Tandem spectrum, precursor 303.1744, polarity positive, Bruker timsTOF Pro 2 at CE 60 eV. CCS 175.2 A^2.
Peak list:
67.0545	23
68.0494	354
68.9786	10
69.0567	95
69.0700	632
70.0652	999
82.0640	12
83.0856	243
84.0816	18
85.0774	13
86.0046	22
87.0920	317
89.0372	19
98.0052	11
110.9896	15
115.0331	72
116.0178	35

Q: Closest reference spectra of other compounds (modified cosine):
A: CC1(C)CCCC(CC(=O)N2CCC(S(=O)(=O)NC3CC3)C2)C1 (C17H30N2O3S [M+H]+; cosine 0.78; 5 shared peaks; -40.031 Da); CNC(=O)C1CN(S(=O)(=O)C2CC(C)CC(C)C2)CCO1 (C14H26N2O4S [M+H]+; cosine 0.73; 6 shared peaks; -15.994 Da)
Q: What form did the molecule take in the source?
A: [M+H]+
Q: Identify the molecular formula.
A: C14H26N2O3S
Q: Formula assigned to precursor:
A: C14H27N2O3S+
Q: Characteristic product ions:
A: 70.0652 = pyrrolinium (proline/pyrrolidine immonium)
Q: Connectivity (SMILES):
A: CC(=O)NC1CCN(S(=O)(=O)CCC2CCCCC2)C1
Q: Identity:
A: N-[1-(2-cyclohexylethanesulfonyl)pyrrolidin-3-yl]acetamide
